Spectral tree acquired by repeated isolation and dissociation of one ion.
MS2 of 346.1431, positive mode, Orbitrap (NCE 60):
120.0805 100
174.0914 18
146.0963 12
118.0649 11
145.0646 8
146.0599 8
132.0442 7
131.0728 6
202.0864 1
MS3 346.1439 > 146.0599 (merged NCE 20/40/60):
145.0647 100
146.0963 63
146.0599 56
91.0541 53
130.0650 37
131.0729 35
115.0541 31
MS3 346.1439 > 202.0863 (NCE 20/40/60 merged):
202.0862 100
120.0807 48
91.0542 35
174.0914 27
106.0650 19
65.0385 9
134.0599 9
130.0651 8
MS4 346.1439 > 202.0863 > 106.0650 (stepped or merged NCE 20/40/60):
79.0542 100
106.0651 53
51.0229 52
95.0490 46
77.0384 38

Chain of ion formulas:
C22H20NO3+ -(C13H12O2)-> C9H8NO+
C22H20NO3+ -(C10H8O)-> C12H12NO2+ -(C5H4O2)-> C7H8N+
Ionized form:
[M+H]+
Composition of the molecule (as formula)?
C22H19NO3
Which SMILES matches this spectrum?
Cc1ccc(N2CC(C(=O)Oc3cccc4ccccc34)CC2=O)cc1
